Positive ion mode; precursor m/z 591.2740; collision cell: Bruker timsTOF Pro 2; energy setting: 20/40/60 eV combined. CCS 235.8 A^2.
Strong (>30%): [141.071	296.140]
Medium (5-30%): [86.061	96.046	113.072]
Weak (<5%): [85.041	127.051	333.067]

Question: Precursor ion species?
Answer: [2M+H]+
Question: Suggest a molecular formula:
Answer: C17H17N3O2
Question: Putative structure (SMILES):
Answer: Cc1noc(C)c1NC(=O)NCc1ccc2ccccc2c1
